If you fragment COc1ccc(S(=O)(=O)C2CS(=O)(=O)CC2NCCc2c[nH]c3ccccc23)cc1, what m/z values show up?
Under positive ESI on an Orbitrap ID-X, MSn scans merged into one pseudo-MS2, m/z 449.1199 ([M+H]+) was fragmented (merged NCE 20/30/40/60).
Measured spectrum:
dominant (30-100%): 144.081 [C10H10N+]
intermediate (5-30%): 89.038 [C7H5+] 91.054 [C7H7+] 115.054 [C9H7+] 117.057 [C8H7N+] 117.070 132.081 [C9H10N+] 143.073 [C10H9N+]
minor (0-5%): 63.023 [C5H3+] 65.038 [C5H5+] 145.065 216.065
